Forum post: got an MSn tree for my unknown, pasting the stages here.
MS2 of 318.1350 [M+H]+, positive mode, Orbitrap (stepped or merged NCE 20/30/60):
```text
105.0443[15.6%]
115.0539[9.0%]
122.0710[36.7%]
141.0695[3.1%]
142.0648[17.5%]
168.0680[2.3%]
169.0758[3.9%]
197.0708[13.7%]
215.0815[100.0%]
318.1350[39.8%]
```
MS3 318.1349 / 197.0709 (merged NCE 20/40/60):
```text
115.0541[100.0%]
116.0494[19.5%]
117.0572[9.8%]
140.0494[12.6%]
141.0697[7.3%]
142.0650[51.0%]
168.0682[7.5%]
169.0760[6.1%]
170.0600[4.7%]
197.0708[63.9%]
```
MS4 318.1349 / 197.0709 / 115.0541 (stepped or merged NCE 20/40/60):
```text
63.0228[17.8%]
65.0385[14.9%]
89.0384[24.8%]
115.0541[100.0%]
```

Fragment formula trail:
C18H16N5O+, minus C6H7N3 gives C12H9N2O+
{"formula": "C18H15N5O", "smiles": "O=C(NN=Cc1cccnc1)c1[nH]nc2c1CCc1ccccc1-2"}
